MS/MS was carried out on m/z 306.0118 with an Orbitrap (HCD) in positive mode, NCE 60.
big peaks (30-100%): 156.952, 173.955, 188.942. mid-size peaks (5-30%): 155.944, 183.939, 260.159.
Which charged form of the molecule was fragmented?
[M+H]+
Best-fit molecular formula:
C14H12BrNO2
Calculated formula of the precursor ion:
C14H13BrNO2+
Assign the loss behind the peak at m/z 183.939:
C8H10O
Proposed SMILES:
c1(C)cccc(OC(=O)c2cncc(Br)c2)c1C
